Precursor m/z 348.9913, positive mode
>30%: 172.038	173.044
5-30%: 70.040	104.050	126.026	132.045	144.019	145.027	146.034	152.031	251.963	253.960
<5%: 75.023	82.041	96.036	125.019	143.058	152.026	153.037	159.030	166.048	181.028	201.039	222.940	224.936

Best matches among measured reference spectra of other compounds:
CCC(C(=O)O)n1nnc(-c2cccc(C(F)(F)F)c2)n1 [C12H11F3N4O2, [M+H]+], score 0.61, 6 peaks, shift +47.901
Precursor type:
[M+H]+
What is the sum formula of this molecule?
C11H8BrF3N4O
Main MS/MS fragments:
172.038 C8H5F3N+; 145.027 C7H4F3+; 70.040 C2H4N3+
Enter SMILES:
O=C(Cn1ccnn1)Nc1ccc(Br)c(C(F)(F)F)c1
Which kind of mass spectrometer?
Bruker timsTOF Pro 2
Energy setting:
60 eV
CCS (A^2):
173.9
